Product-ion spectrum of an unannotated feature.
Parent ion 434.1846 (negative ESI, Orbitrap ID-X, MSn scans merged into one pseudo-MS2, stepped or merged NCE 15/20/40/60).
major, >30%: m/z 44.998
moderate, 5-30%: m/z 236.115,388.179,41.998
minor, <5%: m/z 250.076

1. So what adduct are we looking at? [M+HCOO]-
2. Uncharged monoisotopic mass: 389.1863
3. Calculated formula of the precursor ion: C20H25FN5O5-
4. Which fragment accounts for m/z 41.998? CNO-
5. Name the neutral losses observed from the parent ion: CH2O2 (formic acid from the adduct) to 388.179
6. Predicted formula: C19H24FN5O3
7. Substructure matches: lactam, alcohol, urea, benzene ring, pyrazole, aryl fluoride
8. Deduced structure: Cn1ccc(N2CCCC(NC(=O)NC(CO)Cc3ccc(F)cc3)C2=O)n1
